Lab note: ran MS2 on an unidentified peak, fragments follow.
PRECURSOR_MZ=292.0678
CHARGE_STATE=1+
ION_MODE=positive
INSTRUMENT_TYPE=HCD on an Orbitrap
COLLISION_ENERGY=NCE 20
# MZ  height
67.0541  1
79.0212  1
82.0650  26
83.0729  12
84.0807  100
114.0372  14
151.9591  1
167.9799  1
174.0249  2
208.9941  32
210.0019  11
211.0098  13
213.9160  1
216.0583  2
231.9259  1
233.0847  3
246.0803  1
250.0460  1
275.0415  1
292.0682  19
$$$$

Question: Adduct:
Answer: [M+H]+
Question: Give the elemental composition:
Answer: C14H14ClN3S
Question: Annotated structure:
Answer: Clc1ccc(-c2csc(NN=C3CCCC3)n2)cc1
Question: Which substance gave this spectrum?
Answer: CPTH2
